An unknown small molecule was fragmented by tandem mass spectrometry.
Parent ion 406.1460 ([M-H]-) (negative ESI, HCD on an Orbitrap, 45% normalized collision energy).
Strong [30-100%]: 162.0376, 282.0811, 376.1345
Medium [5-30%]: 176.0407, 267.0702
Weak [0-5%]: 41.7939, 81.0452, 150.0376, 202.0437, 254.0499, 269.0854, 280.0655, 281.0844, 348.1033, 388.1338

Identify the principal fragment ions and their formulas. 376.1345 C19H18N7S-; 282.0811 C14H12N5S-; 267.0702 C14H11N4S-
Assignment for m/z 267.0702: C14H11N4S-
What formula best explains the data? C20H21N7OS
2D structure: Cn1cc(C(CO)Nc2nc(-c3cnccn3)nc3sc4c(c23)CCCC4)cn1
